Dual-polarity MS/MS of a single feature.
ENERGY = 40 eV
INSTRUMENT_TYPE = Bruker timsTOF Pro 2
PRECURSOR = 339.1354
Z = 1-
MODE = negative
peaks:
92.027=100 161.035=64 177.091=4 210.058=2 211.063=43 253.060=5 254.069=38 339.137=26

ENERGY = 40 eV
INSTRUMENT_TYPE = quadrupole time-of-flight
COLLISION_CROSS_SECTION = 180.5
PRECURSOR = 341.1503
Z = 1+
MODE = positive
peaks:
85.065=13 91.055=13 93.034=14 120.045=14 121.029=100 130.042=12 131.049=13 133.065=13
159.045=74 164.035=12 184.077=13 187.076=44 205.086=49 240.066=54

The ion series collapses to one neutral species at 340.1427 from 339.1354 as [M-H]-, 340.1430 from 341.1503 as [M+H]+.
What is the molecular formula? C19H20N2O4. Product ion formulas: from the [M+H]+ precursor, 240.066 C14H10NO3+; 205.086 C12H13O3+; 187.076 C12H11O2+; 159.045 C10H7O2+; 121.029 C7H5O2+. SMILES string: NC(=O)c1cccc(NC(=O)c2cccc(OCC3CCCO3)c2)c1.
